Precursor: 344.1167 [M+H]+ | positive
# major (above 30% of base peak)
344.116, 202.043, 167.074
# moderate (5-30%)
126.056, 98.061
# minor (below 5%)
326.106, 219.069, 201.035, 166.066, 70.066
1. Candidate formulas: C18H18ClN3O2 (+1.9 ppm), C9H19F5N3O3P (+2.9 ppm), C14H24Cl2FNO3 (-6.7 ppm); 70 CHNOPSFCl formulas within 10 ppm
2. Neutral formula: C18H18ClN3O2
3. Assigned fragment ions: 202.043 C12H9ClN+, 167.074 C12H9N+, 98.061 C5H8NO+
4. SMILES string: O=C(CN1CCCC1=O)NC(c1cccc(Cl)c1)c1ccccn1
5. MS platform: Bruker timsTOF Pro 2
6. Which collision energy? stepped 20/40/60 eV
7. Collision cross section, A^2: 180.2
